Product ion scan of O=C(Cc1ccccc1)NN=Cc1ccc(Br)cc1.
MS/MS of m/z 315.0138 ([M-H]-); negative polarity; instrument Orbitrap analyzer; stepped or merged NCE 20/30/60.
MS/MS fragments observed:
{"mass_to_charge": [78.9183,196.9711,315.0130,117.0339,41.9980,116.0499,168.9650,194.9443,91.0547], "RelativeIntensity": [100,83,68,35,14,7,6,5,5], "annotation": ["Br-","C7H6BrN2-","C15H12BrN2O-","C8H5O-","CNO-","C8H6N-","","","C7H7-"]}
